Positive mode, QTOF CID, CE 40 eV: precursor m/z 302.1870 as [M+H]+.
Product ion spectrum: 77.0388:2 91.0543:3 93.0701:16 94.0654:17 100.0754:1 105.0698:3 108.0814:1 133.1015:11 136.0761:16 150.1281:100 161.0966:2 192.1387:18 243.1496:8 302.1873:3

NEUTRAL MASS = 301.1790
FRAGMENTS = 243.1496 C15H19N2O+, 192.1387 C12H18NO+, 150.1281 C10H16N+, 136.0761 C8H10NO+, 133.1015 C10H13+
FORMULA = C17H23N3O2
RDBE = 8
GROUPS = amide
SMILES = CC(=O)NC12CC3CC(C1)CC(c1nc(C4CC4)no1)(C3)C2
NAME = N-[3-(3-cyclopropyl-1,2,4-oxadiazol-5-yl)adamantan-1-yl]acetamide
